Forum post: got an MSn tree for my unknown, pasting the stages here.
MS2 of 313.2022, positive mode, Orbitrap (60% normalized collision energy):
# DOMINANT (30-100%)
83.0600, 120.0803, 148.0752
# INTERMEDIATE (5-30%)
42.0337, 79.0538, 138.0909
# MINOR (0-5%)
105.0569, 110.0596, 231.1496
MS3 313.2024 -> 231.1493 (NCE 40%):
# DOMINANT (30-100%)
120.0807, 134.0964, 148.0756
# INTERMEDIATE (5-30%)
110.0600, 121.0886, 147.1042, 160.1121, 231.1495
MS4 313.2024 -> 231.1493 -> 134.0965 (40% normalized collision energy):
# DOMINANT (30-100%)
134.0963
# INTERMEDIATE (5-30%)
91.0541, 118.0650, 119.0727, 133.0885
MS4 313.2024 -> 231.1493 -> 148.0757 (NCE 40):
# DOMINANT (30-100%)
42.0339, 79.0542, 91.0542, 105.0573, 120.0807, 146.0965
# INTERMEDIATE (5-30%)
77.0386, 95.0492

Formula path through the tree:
C18H25N4O+ -(C4H6N2)-> C14H19N2O+ -(C5H7NO)-> C9H12N+
C18H25N4O+ -(C4H6N2)-> C14H19N2O+ -(C5H9N)-> C9H10NO+
ADDUCT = [M+H]+
FORMULA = C18H24N4O
SMILES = CN(C)c1cccc(C(=O)N2CCCCC2c2ccnn2C)c1
